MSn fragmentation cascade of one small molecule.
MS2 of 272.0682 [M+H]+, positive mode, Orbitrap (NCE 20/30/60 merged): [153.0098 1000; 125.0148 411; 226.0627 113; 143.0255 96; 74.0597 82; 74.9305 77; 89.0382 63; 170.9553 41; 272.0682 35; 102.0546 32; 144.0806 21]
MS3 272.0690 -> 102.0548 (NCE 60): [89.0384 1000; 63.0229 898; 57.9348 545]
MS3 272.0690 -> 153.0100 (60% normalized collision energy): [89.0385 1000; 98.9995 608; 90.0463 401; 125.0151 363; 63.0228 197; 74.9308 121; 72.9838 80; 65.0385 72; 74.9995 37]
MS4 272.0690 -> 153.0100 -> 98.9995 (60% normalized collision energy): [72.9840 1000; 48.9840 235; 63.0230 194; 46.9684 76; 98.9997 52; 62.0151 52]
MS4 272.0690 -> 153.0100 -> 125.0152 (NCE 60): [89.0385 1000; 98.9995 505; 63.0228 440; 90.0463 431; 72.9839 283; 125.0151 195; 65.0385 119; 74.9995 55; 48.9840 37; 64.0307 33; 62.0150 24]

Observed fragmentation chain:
C12H15ClNO4+ -(C8H7ClO2)-> C4H8NO2+
C12H15ClNO4+ -(C4H9NO3)-> C8H6ClO+ -(C3H2O)-> C5H4Cl+
C12H15ClNO4+ -(C4H9NO3)-> C8H6ClO+ -(CO)-> C7H6Cl+
What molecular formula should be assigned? C12H14ClNO4
Structure, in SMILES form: N(CC(C)(O)C(=O)O)C(=O)c1ccc(C)c(Cl)c1
Name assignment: 3-[(3-chloro-4-methylphenyl)formamido]-2-hydroxy-2-methylpropanoic acid
